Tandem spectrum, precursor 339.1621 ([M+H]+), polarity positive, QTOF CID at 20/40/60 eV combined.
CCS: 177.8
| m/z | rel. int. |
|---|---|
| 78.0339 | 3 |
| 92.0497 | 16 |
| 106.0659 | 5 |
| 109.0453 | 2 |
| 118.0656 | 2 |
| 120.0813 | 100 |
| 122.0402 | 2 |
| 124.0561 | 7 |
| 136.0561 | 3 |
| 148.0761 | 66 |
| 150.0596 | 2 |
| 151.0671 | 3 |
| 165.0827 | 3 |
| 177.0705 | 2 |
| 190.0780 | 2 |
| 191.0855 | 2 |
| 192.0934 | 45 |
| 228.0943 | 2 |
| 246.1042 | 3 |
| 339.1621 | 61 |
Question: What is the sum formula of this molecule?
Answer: C19H19FN4O
Question: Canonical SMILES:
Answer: Cn1cnc(-c2ccc(F)cc2)c1NC(=O)CCCc1ccccn1
